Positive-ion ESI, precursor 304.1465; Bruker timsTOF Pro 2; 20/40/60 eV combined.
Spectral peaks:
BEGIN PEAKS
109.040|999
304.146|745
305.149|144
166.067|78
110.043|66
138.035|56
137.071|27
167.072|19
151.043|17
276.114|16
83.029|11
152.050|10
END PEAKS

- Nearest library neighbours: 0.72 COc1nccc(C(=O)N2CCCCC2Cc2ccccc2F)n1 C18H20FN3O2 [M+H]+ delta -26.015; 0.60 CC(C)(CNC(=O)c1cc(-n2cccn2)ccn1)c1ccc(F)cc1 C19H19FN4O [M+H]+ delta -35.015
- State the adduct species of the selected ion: [M+H]+
- Neutral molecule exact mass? 303.1383
- Identify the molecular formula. C16H18FN3O2
- Which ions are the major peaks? 166.067 C9H9FNO+, 138.035 C7H5FNO+, 109.040 C5H5N2O+
- Identify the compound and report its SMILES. CCn1nc(C)cc1C(=O)N1CC(C)Oc2cc(F)ccc21
